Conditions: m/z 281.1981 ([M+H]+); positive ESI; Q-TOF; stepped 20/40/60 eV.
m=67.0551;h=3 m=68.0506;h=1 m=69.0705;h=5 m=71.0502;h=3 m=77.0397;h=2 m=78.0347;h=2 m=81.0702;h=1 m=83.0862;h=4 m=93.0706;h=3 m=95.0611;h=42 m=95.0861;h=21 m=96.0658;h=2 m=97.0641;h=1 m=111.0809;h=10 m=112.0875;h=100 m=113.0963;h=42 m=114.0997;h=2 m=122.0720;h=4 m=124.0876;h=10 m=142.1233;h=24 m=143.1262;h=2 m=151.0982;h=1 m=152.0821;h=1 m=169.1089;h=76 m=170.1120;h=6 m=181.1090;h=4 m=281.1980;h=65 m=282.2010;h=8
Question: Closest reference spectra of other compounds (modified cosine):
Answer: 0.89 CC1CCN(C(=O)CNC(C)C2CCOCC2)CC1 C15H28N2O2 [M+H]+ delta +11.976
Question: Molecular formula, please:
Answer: C14H24N4O2
Question: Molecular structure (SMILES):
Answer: C1COCCC1C(C)NCC(=O)Nc1c(C)n[nH]c1C
